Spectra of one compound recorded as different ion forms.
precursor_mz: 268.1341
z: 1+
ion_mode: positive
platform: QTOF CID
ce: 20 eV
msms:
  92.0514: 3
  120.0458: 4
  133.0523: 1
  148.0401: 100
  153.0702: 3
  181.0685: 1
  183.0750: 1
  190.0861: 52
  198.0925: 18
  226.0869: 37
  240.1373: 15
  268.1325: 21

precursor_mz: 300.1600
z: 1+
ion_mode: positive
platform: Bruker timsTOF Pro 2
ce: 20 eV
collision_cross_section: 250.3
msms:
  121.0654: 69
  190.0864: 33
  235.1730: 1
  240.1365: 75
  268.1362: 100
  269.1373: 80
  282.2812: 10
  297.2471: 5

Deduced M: 299.1530 from 268.1341 as [M+H-CH3OH]+; 299.1527 from 300.1600 as [M+H]+.
{"formula": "C18H21NO3", "fragments": "from the [M+H-CH3OH]+ precursor, 240.1373 C16H18NO+, 226.0869 C14H12NO2+, 198.0925 C13H12NO+, 190.0861 C11H12NO2+, 148.0401 C8H6NO2+", "smiles": "c1ccc(NC(=O)C(OC)c2ccccc2)c(OCCC)c1"}
